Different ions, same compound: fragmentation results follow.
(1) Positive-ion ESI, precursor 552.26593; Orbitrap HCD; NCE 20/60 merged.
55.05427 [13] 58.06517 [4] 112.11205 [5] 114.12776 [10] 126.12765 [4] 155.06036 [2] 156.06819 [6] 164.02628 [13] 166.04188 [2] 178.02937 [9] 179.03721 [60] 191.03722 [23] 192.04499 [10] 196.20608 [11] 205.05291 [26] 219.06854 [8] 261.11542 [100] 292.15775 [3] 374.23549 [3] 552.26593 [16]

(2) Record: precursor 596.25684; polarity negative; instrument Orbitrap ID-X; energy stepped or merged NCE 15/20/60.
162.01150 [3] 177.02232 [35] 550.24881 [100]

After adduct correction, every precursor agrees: 551.2587 from 552.26593 as [M+H]+; 551.2586 from 596.25684 as [M+HCOO]-.
1. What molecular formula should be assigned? C31H39Cl2N5
2. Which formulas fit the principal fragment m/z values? from the [M+HCOO]- precursor, 550.24881 C31H38Cl2N5-, 177.02232 C9H6ClN2-, 162.01150 C9H5ClN-
3. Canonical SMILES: CN(CCCCCCNc1ccnc2cc(Cl)ccc12)CCCCCCNc1ccnc2cc(Cl)ccc12
